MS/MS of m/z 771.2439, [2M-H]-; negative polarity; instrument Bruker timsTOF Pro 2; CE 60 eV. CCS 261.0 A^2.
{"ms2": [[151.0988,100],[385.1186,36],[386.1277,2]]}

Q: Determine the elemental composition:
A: C18H19ClN6O2
Q: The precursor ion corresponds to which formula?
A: C36H37Cl2N12O4-
Q: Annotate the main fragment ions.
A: 385.1186 C18H18ClN6O2-, 151.0988 C7H11N4-
Q: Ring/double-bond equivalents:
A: 12
Q: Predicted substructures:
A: amide; benzene ring; piperidine; aryl chloride
Q: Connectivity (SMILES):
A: C1CN(C(=O)CCc2nc(-c3ccc(Cl)cc3)no2)CCC1c1nnc[nH]1
